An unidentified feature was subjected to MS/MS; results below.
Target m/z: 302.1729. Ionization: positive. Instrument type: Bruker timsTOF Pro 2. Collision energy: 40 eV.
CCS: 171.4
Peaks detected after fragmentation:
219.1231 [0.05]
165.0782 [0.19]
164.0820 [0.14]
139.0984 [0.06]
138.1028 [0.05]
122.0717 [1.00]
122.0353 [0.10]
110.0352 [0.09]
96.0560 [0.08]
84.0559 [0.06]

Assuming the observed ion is [M+H]+, M is 302.1729 - 1.0073 = 301.1656 Da.
Within 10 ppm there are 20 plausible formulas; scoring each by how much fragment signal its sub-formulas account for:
C14H19N7O +1.7 ppm, 100%
C11H20FN7O2 -2.1 ppm, 97%
C18H23NO3 -7.2 ppm, 100%
Tie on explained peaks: C14H19N7O vs C18H23NO3. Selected C14H19N7O at +1.7 ppm, RDBE 9.
Fragment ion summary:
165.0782 C7H9N4O+, loss of C7H11N3
164.0820 C8H10N3O+, loss of C6H10N4
122.0717 C6H8N3+, loss of C8H12N4O
122.0353 C5H4N3O+, loss of C9H16N4
110.0352 C4H4N3O+, loss of C10H16N4
Fragment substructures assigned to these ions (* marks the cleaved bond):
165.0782 *C(=O)NC1CCCn2ncnc21
164.0820 *C(=O)Nc1ccnn1C1CCC1
122.0717 *C1CCCn2ncnc21
110.0352 *C(=O)Nc1ccnn1*
What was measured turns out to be O=C(Nc1ccnn1C1CCC1)NC1CCCn2ncnc21, i.e. C14H19N7O.
